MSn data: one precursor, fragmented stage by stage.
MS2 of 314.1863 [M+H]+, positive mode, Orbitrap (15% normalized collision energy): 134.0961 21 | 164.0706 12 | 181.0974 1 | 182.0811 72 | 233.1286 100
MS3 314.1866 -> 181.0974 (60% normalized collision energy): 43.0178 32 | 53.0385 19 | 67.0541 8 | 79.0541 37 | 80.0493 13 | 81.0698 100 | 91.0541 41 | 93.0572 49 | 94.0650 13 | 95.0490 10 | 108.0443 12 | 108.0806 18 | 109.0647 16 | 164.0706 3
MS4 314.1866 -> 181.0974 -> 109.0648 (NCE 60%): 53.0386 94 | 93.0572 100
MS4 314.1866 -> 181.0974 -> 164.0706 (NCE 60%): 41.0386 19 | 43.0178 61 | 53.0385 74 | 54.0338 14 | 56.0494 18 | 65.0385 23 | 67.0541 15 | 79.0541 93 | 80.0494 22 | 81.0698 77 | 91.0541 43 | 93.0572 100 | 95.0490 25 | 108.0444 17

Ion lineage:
C18H24N3O2+ -(C9H11N)-> C9H13N2O2+ -(H3N)-> C9H10NO2+
Q: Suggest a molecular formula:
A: C18H23N3O2
Q: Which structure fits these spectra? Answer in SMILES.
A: CCc1[nH]c(=O)c(C(=O)N2CCCC2c2cccn2C)cc1C
